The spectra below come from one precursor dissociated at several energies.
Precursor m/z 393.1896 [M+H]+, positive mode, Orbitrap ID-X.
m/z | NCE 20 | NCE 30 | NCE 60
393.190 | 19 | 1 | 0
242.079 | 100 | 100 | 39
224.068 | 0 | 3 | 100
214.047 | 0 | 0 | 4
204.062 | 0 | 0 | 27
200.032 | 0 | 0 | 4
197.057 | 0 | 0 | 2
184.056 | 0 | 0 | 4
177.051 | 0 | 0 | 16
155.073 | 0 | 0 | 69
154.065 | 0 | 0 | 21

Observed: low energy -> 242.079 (C12H11F3NO+) base peak; high energy -> 224.068 (C12H9F3N+) base peak.
1. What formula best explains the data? C20H23F3N4O
2. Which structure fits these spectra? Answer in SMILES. O=C(c1ccc(C(F)(F)F)cc1N1CCCC1)N1CCC(c2cn[nH]c2)CC1
